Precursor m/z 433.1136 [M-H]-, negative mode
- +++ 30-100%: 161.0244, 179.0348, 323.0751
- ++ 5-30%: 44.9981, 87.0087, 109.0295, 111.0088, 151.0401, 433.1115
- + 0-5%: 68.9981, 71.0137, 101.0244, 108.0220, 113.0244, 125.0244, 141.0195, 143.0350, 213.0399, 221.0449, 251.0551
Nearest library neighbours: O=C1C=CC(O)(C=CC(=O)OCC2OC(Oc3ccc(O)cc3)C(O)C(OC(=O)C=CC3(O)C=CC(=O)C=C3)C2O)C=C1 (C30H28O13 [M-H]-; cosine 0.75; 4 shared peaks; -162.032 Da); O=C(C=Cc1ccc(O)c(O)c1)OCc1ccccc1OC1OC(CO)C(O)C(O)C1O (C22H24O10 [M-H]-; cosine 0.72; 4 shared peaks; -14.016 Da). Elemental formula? C21H22O10. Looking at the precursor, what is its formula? C21H21O10-. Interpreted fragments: 179.0348 C9H7O4-; 161.0244 C9H5O3-; 151.0401 C8H7O3-; 109.0295 C6H5O2-; 87.0087 C3H3O3-. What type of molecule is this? Saccharolipids. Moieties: ester; ketone; phenol; alcohol; glycoside; benzene ring. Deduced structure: O=C1C=CC(O)(C=CC(=O)OCC2OC(Oc3ccc(O)cc3)C(O)C(O)C2O)C=C1. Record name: Robustaside D. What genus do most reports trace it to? Grevillea. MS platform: Orbitrap ID-X. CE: NCE 20%.
